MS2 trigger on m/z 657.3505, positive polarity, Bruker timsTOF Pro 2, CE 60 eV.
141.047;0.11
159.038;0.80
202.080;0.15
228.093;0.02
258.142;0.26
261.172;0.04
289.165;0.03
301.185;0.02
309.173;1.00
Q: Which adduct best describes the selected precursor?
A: [2M+H]+
Q: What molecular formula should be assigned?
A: C15H22F2N4O2
Q: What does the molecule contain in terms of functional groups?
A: amide; lactam; piperazine; pyrazole
Q: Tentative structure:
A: CC(C)CN1CCN(C(=O)c2cnn(C)c2C(F)F)C(C)C1=O
